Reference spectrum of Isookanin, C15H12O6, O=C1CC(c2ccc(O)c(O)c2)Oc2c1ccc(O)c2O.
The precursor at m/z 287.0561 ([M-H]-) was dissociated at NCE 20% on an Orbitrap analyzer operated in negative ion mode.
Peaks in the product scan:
BIG PEAKS, 30-100%	135.044 [C8H7O2-], 151.003 [C7H3O4-], 169.013, 287.055 [C15H11O6-]
MID-SIZE PEAKS, 5-30%	269.044 [C15H9O5-]
